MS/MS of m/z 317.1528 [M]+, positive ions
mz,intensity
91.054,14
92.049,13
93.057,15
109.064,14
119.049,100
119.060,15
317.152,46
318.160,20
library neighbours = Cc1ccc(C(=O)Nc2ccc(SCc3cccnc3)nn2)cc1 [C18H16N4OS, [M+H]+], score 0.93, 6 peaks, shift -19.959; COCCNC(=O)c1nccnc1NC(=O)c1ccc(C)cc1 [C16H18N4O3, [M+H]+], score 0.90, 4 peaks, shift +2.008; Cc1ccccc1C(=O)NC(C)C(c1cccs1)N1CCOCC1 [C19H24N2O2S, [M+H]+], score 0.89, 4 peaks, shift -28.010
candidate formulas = C12H21ClFN7 (+0.8 ppm), C20H19N3O (+1.7 ppm), C17H20FN3O2 (-1.9 ppm), C10H20FN9S (-4.1 ppm); 16 CHNOPSFCl formulas within 5 ppm
formula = C20H19N3O
precursor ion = C20H19N3O+
rdbe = 13
smiles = Cc1cccc(C(=O)Nc2ccc(NCc3cccnc3)cc2)c1
instrument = Orbitrap ID-X
collision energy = merged NCE 20/45/60
